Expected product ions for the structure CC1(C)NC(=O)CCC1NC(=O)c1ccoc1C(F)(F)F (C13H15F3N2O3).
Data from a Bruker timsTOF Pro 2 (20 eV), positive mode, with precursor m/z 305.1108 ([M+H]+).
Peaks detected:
| m/z | rel. int. | ion |
|---|---|---|
| 109.066 | 53 |  |
| 126.092 | 275 | C7H12NO+ |
| 163.001 | 999 | C6H2F3O2+ |
| 180.028 | 47 | C6H5F3NO2+ |
| 260.090 | 48 | C12H13F3NO2+ |
| 287.101 | 48 | C13H14F3N2O2+ |
| 288.085 | 462 | C13H13F3NO3+ |
| 305.112 | 431 | C13H16F3N2O3+ |
CCS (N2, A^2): 163.1
